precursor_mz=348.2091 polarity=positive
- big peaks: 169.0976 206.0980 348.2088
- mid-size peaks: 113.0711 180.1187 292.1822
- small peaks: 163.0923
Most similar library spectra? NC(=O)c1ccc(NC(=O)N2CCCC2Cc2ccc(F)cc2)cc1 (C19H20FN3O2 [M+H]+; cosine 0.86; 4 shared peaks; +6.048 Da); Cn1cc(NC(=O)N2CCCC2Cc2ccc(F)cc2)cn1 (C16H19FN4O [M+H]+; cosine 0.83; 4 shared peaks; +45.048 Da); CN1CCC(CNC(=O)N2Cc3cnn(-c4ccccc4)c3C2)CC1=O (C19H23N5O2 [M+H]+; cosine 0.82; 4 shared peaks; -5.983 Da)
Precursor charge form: [M+H]+
Which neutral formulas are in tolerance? C21H30ClNO (+0.7 ppm), C20H30NO2P (+1.2 ppm), C19H26FN3O2 (+2.6 ppm), C22H25N3O (+5.9 ppm), C24H26FN (-8.9 ppm); 28 CHNOPSFCl formulas within 10 ppm
Top-ranked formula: C19H26FN3O2
Propose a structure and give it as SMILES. CCC(=O)N1CCC(NC(=O)N2CCC(c3cccc(F)c3)CC2)C1
What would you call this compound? 4-(3-fluorophenyl)-N-(1-propanoylpyrrolidin-3-yl)piperidine-1-carboxamide
Instrument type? Bruker timsTOF Pro 2
Which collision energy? 20 eV
CCS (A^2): 189.3
